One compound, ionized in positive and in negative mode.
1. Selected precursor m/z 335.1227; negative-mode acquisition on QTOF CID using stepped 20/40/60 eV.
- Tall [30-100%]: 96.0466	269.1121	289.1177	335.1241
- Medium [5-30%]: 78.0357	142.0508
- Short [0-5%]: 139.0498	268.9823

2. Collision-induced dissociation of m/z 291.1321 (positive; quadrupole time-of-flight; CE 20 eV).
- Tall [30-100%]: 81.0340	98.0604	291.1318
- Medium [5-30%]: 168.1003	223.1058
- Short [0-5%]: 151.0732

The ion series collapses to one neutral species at 290.1245 from 335.1227 as [M+HCOO]-, 290.1248 from 291.1321 as [M+H]+.
Question: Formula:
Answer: C13H17F3N2O2
Question: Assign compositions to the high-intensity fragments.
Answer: from the [M+HCOO]- precursor, 289.1177 C13H16F3N2O2-, 139.0498 C4H6F3N2-
Question: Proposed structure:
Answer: O=C(NCc1ccco1)NC1CCCC(C(F)(F)F)C1
